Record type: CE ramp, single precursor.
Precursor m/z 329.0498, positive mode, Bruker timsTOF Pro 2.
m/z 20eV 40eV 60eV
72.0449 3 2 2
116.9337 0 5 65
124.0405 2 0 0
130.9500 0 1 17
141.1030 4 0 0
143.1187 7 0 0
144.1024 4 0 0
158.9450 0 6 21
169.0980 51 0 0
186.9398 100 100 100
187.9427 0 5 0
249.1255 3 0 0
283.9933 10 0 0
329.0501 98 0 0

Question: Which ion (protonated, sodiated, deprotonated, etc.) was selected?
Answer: [M+H]+
Question: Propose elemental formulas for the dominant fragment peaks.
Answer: 283.9933 C11H11BrNO3+, 186.9398 C6H4BrO2+, 169.0980 C8H13N2O2+, 158.9450 C5H4BrO+, 130.9500 C4H4Br+, 116.9337 C3H2Br+
Question: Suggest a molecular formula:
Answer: C13H17BrN2O3
Question: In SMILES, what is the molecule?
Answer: Cc1oc(Br)cc1C(=O)N1CCC(C(=O)N(C)C)C1
